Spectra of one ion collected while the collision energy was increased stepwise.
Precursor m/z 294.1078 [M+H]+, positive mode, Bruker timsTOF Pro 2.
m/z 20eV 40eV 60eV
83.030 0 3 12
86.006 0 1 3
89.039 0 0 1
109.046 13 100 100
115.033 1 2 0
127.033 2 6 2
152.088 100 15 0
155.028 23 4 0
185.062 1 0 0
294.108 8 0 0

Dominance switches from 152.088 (C9H11FN+) to 109.046 (C7H6F+) across the collision energy range.
1. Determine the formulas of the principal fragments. 155.028 C6H7N2OS+; 152.088 C9H11FN+; 109.046 C7H6F+
2. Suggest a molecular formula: C14H16FN3OS
3. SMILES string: CN(C(=O)CN(C)Cc1cccc(F)c1)c1nccs1
